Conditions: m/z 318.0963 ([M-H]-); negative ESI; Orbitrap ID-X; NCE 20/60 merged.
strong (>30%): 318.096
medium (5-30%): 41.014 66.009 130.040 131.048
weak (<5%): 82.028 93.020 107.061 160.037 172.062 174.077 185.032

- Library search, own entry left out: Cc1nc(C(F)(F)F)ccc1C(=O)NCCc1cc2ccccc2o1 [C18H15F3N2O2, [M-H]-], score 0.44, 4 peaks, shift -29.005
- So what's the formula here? C15H12F3N5
- Formula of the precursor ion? C15H11F3N5-
- Annotate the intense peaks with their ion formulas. 174.077 C8H8N5-, 160.037 C7H5F3N-, 131.048 C7H5N3-, 130.040 C7H4N3-
- How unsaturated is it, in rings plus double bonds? 11
- Write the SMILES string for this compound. FC(F)(F)c1cccc(Nc2c3c(nc4ncnn24)CCC3)c1
- Identified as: N-(3-(trifluoromethyl)phenyl)-6,7-dihydro-5H-cyclopenta(d)(1,2,4)triazolo(1,5-a)pyrimidin-8-amine
